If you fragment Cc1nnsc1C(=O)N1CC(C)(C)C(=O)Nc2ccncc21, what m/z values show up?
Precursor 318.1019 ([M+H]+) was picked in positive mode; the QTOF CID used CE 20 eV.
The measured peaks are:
98.991(59)
139.033(411)
148.051(147) C7H6N3O+
153.012(194)
162.030(49) C7H4N3O2+
174.103(130) C10H12N3+
190.098(119) C10H12N3O+
202.098(108) C11H12N3O+
206.039(80) C9H8N3OS+
209.075(334)
218.093(1000) C11H12N3O2+
220.055(83)
229.122(270)
234.034(175)
262.102(251)
290.097(306)
318.103(63) C14H16N5O2S+
CCS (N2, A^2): 178.1
